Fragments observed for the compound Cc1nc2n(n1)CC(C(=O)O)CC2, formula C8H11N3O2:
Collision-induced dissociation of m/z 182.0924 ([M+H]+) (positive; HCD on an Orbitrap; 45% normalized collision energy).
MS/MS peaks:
m/e & RelativeIntensity \\
67.0539 & 9 \\
68.0491 & 16 \\
69.0443 & 11 \\
95.0600 & 12 \\
96.0440 & 7 \\
97.0630 & 9 \\
110.0709 & 50 \\
136.0865 & 100 \\
137.0944 & 7 \\
138.1022 & 17 \\
164.0815 & 10 \\
182.0921 & 86 \\
